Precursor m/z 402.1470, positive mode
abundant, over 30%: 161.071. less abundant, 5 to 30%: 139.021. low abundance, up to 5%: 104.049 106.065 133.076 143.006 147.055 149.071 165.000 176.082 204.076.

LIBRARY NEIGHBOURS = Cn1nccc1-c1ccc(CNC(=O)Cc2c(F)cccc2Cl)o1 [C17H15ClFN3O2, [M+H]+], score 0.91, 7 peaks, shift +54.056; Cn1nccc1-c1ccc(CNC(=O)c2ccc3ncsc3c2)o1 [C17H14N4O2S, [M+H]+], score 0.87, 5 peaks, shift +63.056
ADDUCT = [M+H]+
NEUTRAL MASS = 401.1409
FORMULA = C20H23N3O4S
FRAGMENTS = 161.071 C9H9N2O+, 139.021 C7H7OS+
GROUPS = amide, sulfone, benzene ring, furan, pyrazole
SMILES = CC(C)S(=O)(=O)c1ccc(CC(=O)NCc2ccc(-c3ccnn3C)o2)cc1
INSTRUMENT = Orbitrap ID-X
COLLISION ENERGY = NCE 60
